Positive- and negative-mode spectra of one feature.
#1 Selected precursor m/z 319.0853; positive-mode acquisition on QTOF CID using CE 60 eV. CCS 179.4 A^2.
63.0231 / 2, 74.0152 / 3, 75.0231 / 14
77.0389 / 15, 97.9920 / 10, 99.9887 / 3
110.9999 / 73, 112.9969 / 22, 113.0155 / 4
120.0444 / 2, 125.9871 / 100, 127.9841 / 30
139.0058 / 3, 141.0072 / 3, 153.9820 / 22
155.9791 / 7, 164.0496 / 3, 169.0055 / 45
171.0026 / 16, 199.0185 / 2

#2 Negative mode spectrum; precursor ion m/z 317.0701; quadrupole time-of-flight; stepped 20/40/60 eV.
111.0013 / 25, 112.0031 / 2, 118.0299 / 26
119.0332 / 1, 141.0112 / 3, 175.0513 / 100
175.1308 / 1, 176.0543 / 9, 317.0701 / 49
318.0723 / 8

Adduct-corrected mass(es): 318.0780 from 319.0853 as [M+H]+; 318.0774 from 317.0701 as [M-H]-.
Top-ranked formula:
C16H15ClN2O3
Fragment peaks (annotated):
from the [M+H]+ precursor, 169.0055 C8H6ClO2+; 153.9820 C7H3ClO2+; 125.9871 C6H3ClO+; 110.9999 C6H4Cl+; 77.0389 C6H5+
Assigned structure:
CNC(=O)c1cccc(NC(=O)c2cc(Cl)ccc2OC)c1
